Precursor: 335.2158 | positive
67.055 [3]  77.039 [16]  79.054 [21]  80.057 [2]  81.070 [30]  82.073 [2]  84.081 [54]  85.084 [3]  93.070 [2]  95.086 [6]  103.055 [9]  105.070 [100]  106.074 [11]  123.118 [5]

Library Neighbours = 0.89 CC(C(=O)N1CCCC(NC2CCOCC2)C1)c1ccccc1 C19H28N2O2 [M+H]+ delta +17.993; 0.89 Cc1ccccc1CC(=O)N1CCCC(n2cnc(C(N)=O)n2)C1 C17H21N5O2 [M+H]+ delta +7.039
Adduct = [M+H]+
Candidate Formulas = C19H30N2OS (+1.9 ppm), C14H25F3N6 (-2.3 ppm), C21H28F2O (-6.9 ppm), C16H34N2OS2 (-8.2 ppm), C16H26N6O2 (-9.6 ppm); 22 CHNOPSFCl formulas within 10 ppm
Formula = C19H30N2OS
Fragments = 123.118 C9H15+, 105.070 C8H9+, 103.055 C8H7+, 95.086 C7H11+, 84.081 C5H10N+, 81.070 C6H9+, 79.054 C6H7+, 77.039 C6H5+
Diagnostic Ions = 84.081 = tetrahydropyridinium (piperidine type), 77.039 = phenyl
Smiles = Cc1cccc(CSCC(=O)NC2CC(C)(C)NC(C)(C)C2)c1
Instrument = Bruker timsTOF Pro 2
Collision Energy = 60 eV
Ccs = 178.2
